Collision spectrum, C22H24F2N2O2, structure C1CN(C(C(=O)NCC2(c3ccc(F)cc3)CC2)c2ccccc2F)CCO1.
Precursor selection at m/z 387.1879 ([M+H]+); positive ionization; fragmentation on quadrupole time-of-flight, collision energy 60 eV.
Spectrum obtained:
[77.039 (38) [C6H5+]  101.039 (67) [C8H5+]  103.055 (372)  109.045 (457) [C7H6F+]  121.045 (316)  123.061 (419)  124.059 (67)  129.070 (26) [C10H9+]  133.045 (23)  134.053 (35) [C9H7F+]  135.048 (96)  147.061 (25)  149.077 (74)  150.072 (195)  194.098 (1000)]
Ion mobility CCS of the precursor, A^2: 187.3
